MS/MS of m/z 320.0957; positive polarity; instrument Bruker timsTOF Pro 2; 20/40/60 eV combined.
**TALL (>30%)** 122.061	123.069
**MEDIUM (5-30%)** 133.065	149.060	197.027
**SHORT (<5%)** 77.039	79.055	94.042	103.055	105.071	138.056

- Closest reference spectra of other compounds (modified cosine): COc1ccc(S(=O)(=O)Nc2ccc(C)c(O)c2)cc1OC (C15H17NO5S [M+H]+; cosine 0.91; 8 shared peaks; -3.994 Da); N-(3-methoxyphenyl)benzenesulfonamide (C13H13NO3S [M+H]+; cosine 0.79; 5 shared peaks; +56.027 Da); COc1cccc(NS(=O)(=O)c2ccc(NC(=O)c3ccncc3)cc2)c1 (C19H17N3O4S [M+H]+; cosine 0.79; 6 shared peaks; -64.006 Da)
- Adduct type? [M+H]+
- Formula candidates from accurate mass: C16H17NO4S (+1.9 ppm), C11H17F4NO3S (+5.9 ppm), C12H17NO9 (-6.0 ppm), C14H16F3NO2S (+9.5 ppm); 58 CHNOPSFCl formulas within 10 ppm
- Composition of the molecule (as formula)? C16H17NO4S
- Diagnostic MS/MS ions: 77.039 = phenyl
- In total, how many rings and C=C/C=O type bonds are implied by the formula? 9
- Identify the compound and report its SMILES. CC1Cc2cc(S(=O)(=O)N(C)c3cccc(O)c3)ccc2O1
